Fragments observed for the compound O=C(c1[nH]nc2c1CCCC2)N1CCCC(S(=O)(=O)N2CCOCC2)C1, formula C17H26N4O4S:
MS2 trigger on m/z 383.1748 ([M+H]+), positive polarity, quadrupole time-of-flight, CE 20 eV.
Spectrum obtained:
84.0809 | 20 (C5H10N+); 149.0719 | 143 (C8H9N2O+); 232.1450 | 544 (C13H18N3O+); 235.1122 | 30; 296.1069 | 387 (C13H18N3O3S+); 383.1754 | 999 (C17H27N4O4S+)
Ion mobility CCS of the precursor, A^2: 189.3
